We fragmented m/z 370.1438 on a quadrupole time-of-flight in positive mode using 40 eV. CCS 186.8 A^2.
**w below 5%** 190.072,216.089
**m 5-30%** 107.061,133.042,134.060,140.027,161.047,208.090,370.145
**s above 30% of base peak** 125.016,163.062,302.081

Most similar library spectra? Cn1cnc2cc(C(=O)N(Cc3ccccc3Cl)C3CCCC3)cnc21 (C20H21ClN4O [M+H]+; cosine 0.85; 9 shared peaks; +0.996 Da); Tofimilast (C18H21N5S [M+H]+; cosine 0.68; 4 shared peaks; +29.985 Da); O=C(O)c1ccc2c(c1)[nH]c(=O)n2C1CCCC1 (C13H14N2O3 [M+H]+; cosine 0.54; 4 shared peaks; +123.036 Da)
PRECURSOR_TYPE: [M+H]+
Exact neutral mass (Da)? 369.1356
Which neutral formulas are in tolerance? C13H25Cl2F4N3 (+1.0 ppm), C19H20ClN5O (+2.4 ppm), C14H22F3N3O3S (+8.5 ppm), C12H25ClN5O4P (+8.8 ppm), C12H25FN5O3PS (-9.4 ppm); 87 CHNOPSFCl formulas within 10 ppm
Molecular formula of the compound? C19H20ClN5O
Formula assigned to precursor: C19H21ClN5O+
Assign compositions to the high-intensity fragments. 302.081 C14H13ClN5O+, 163.062 C7H7N4O+, 140.027 C7H7ClN+, 134.060 C8H8NO+, 125.016 C7H6Cl+
Any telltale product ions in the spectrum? 125.016 = chlorobenzyl
Suggested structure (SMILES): Cn1nnc2cc(C(=O)N(Cc3ccccc3Cl)C3CCCC3)cnc21
